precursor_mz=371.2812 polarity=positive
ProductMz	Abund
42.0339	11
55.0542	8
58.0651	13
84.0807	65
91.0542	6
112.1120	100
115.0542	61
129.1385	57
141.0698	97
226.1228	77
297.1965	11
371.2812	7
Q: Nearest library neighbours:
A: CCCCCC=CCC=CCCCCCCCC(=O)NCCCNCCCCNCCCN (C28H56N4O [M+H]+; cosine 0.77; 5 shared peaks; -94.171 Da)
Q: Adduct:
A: [M+H]+
Q: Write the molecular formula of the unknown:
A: C22H34N4O
Q: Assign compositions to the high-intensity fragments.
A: 297.1965 C19H25N2O+; 226.1228 C15H16NO+; 141.0698 C11H9+; 129.1385 C7H17N2+; 112.1120 C7H14N+; 84.0807 C5H10N+; 58.0651 C3H8N+; 42.0339 C2H4N+
Q: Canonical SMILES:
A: NCCCNCCCCNCCCNC(=O)Cc1cccc2ccccc12
Q: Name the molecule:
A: Naspm
Q: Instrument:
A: Orbitrap ID-X, MSn scans merged into one pseudo-MS2
Q: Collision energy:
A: stepped or merged NCE 20/30/40/60
